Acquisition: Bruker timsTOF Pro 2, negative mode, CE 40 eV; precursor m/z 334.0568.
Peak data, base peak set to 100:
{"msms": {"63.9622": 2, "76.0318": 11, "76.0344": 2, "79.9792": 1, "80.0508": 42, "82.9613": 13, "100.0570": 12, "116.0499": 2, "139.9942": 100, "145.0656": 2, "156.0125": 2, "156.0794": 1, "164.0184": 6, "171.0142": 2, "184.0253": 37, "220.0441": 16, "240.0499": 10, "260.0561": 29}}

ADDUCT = [M-H]-
FORMULA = C13H15F2NO5S
NAME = 5-[(3,3-difluoro-1-methylcyclobutyl)sulfamoyl]-2-methoxybenzoic acid
SMILES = COc1ccc(S(=O)(=O)NC2(C)CC(F)(F)C2)cc1C(=O)O
